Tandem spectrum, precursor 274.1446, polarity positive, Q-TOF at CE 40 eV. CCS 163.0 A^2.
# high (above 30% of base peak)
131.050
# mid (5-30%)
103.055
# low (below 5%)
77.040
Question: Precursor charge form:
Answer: [M+H]+
Question: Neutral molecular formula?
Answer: C16H19NO3
Question: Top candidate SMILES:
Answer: C(c1coc2ccccc12)N1CC(C)C(C)(C(=O)O)C1
Question: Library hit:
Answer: rac-(3R,4R)-1-[(1-benzofuran-3-yl)methyl]-3,4-dimethylpyrrolidine-3-carboxylic acid
